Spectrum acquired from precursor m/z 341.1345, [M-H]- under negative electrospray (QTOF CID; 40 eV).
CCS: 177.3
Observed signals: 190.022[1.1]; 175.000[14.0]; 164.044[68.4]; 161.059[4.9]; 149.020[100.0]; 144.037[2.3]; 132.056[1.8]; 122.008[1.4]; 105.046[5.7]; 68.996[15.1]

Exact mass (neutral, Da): 342.1416. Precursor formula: C14H16F3N6O-. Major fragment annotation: 164.044 C5H5F3N3-; 105.046 C6H5N2-; 68.996 CF3-. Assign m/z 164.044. C5H5F3N3-. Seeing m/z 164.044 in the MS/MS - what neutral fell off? C9H11N3O. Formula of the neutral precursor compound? C14H17F3N6O. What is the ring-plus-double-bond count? 8. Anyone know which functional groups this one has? aniline nitrogen, urea, pyridine, pyrazole, trifluoromethyl. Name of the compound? 1-{[4-(dimethylamino)pyridin-2-yl]methyl}-3-[1-methyl-3-(trifluoromethyl)-1H-pyrazol-4-yl]urea. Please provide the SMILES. CN(C)c1ccnc(CNC(=O)Nc2cn(C)nc2C(F)(F)F)c1.
